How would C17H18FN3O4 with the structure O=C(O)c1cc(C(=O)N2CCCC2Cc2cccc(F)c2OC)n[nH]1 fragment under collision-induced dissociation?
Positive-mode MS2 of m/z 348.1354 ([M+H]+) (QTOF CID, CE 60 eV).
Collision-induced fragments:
65.0030, 5; 83.0298, 14; 91.0551, 5; 92.9978, 20; 109.0454, 81; 111.0610, 3
115.0546, 3; 121.0038, 100; 125.0405, 2; 139.0142, 21; 139.0559, 27; 146.0531, 3
147.0606, 4; 149.0405, 4; 163.0556, 5; 178.0796, 2
CCS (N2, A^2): 178.1
